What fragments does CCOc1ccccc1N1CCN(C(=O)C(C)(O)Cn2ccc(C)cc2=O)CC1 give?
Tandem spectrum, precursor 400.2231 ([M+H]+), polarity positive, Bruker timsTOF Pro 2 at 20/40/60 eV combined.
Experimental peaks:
92.0496 : 0.02 <C6H6N+>; 110.0602 : 0.22 <C6H8NO+>; 166.0869 : 1.00 <C9H12NO2+>; 194.0819 : 0.53 <C10H12NO3+>; 400.2242 : 0.12 <C22H30N3O4+>
CCS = 191.0
